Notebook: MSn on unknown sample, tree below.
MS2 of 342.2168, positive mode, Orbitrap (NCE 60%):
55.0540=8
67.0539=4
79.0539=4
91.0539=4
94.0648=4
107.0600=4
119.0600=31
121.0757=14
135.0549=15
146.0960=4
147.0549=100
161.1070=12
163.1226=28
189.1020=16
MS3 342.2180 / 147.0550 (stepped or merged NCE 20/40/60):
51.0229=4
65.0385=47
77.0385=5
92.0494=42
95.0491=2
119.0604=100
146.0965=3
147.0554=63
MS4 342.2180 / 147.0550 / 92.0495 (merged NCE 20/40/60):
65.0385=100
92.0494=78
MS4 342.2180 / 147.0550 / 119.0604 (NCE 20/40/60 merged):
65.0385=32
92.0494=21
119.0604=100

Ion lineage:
C20H28N3O2+, minus C12H21NO gives C8H7N2O+, minus C2HNO gives C6H6N+
C20H28N3O2+, minus C12H21NO gives C8H7N2O+, minus CO gives C7H7N2+
Q: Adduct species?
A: [M+H]+
Q: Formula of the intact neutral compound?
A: C20H27N3O2
Q: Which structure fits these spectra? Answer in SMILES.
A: O=C(Nc1ccccc1N1CCCC1)NC1C2CCOC2C12CCC2
